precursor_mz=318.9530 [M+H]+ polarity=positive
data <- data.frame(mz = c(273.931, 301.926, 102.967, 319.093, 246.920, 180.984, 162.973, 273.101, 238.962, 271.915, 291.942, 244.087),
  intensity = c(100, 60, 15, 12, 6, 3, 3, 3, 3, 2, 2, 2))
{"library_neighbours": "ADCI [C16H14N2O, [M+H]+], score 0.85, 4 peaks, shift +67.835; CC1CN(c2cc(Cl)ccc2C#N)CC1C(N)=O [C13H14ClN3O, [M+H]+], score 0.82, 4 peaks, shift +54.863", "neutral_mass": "317.9455", "candidate_formulas": "C8H2F4O7S (0.0 ppm), C11H8Cl2N2OS2 (+0.7 ppm), C8H3ClN4O6S (-1.4 ppm), C8H4FN4O3PS2 (+3.4 ppm), C16H5Cl2FS (-5.0 ppm); 28 CHNOPSFCl formulas within 5 ppm", "formula": "C11H8Cl2N2OS2", "smiles": "NC(=O)CSc1nc(-c2ccc(Cl)cc2Cl)cs1", "instrument": "Orbitrap ID-X", "collision_energy": "NCE 30%"}
